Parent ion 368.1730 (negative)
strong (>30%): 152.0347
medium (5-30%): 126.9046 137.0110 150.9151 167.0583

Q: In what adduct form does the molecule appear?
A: [M-H]-
Q: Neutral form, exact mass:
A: 369.1801
Q: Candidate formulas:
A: C19H23N5O3 (+0.5 ppm), C14H26F3N5OS (-2.0 ppm), C11H27N7O5S (+2.3 ppm), C15H27F3N3O2P (+2.6 ppm), C14H32ClN5S2 (+4.1 ppm); 25 CHNOPSFCl formulas within 5 ppm
Q: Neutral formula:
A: C19H23N5O3
Q: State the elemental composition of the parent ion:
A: C19H22N5O3-
Q: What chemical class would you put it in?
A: Diazanaphthalenes / Benzodiazines
Q: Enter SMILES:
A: c12ccc(CNc3cc(OC)c(OC)c(OC)c3)c(C)c1c(N)nc(N)n2
Q: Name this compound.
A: trimetrexate
Q: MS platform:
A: Orbitrap ID-X
Q: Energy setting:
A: NCE 60
